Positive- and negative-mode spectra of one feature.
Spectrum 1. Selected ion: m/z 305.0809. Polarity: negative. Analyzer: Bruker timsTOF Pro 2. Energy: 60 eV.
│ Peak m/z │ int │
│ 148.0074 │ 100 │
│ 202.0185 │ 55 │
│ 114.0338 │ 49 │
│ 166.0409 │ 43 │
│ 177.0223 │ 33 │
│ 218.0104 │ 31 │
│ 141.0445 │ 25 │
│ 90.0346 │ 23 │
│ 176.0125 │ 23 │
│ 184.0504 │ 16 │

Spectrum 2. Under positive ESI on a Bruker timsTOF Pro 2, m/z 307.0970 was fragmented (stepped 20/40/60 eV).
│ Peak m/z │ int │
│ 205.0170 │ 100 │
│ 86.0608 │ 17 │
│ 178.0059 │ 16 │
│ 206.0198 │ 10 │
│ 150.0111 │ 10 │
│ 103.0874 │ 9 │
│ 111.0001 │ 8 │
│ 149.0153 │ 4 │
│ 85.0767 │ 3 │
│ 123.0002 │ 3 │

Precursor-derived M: 306.0882 from 305.0809 as [M-H]-; 306.0897 from 307.0970 as [M+H]+.
{"formula": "C14H15ClN4O2", "fragments": "from the [M-H]- precursor, 202.0185 C10H5ClN3-; 184.0504 C10H6N3O-; 177.0223 C9H6ClN2-; 166.0409 C10H4N3-", "smiles": "NC(=O)CCCNC(=O)c1c[nH]nc1-c1cccc(Cl)c1", "name": "4-{[3-(3-chlorophenyl)-1H-pyrazol-4-yl]formamido}butanamide"}
